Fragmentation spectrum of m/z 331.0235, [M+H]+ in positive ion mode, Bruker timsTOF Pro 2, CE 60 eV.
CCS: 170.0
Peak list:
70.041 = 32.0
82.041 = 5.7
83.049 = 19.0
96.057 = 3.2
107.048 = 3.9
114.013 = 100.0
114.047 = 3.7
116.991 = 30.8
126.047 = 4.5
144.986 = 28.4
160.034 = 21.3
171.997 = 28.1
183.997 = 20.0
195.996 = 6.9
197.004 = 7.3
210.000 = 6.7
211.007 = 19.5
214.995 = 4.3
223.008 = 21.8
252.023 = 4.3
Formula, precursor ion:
C12H10ClF2N4OS+
Neutral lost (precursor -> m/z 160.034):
C7H3ClFNO
Which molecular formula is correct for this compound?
C12H9ClF2N4OS
Unsaturation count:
9
What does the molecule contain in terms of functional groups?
thioether; benzene ring; aryl fluoride; aryl chloride
Proposed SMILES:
FCCn1ncnc1CSc1nc2cc(F)cc(Cl)c2o1
